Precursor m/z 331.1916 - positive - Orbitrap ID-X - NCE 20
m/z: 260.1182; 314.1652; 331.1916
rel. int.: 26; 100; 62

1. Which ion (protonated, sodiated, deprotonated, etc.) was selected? [M+H]+
2. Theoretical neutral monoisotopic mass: 330.1844
3. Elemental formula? C21H22N4
4. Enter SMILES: NC1CCN(c2cnc(-c3ccccc3)c(-c3ccccc3)n2)CC1
5. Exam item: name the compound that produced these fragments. 1-(5,6-DIPHENYLPYRAZIN-2-YL)PIPERIDIN-4-AMINE
